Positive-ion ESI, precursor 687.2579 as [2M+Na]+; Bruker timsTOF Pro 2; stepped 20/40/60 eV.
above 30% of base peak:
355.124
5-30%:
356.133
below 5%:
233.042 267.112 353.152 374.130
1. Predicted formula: C18H18F2N2O2
